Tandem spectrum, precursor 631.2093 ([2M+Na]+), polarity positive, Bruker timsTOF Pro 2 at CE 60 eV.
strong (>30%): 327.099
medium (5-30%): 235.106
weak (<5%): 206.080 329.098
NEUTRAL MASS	304.1093
FORMULA	C12H20N2O5S
FRAGMENTS	235.106 C10H16N2NaO3+; 206.080 C9H13NNaO3+
SMILES	O=C(O)C1CCCN(C(=O)CCN2CCCS2(=O)=O)C1
